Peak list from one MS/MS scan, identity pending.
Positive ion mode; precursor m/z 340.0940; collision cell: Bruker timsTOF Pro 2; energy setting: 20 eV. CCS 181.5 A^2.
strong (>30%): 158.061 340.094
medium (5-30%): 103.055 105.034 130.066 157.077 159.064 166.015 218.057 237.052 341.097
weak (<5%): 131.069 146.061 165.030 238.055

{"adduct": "[M+H]+", "formula": "C17H13N3O5", "smiles": "O=C(NCc1coc(-c2ccccc2)n1)c1ccc([N+](=O)[O-])c(O)c1"}
